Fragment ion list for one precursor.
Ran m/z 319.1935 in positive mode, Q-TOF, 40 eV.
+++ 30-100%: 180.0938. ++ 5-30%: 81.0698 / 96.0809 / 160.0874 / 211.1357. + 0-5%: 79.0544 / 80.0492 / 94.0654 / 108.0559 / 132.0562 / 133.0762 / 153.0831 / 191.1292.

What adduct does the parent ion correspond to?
[M+H]+
Which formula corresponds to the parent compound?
C17H23FN4O
Tentative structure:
CN(CC1CC(F)CN1c1cccnn1)C(=O)C1CC=CCC1
